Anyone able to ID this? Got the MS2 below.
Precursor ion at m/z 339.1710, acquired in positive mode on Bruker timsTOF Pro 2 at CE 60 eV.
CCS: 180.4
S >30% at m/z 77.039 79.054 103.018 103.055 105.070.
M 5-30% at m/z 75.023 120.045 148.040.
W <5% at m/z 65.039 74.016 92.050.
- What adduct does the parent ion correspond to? [M+H]+
- Which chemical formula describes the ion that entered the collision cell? C20H23N2O3+
- Which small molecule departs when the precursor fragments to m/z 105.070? C12H14N2O3
- From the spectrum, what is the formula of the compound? C20H22N2O3
- Give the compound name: N1-(oxolan-3-yl)-N1-(2-phenylethyl)benzene-1,4-dicarboxamide
- Structure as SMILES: NC(=O)c1ccc(C(=O)N(CCc2ccccc2)C2CCOC2)cc1
